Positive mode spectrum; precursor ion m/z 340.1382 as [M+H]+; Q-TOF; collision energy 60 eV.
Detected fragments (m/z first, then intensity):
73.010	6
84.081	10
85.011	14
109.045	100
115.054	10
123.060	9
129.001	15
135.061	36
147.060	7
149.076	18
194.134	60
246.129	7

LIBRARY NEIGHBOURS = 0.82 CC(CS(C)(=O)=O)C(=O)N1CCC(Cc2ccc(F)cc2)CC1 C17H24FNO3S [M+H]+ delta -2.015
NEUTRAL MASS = 339.1304
FORMULA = C17H22FNO3S
FRAGMENTS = 194.134 C12H17FN+; 149.076 C10H10F+; 135.061 C9H8F+; 129.001 C5H5O2S+; 123.060 C8H8F+; 115.054 C9H7+; 109.045 C7H6F+; 84.081 C5H10N+
SMILES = O=C(C1CCS(=O)(=O)C1)N1CCC(Cc2cccc(F)c2)CC1
